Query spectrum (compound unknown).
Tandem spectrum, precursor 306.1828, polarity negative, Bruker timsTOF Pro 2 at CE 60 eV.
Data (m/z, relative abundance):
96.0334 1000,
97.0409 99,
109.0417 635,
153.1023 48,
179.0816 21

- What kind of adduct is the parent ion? [M-H]-
- Anyone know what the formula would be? C16H25N3O3
- Canonical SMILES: c1c(CC(=O)NC2CC(O)C23CCC3)[nH]n(CC(C)C)c1=O
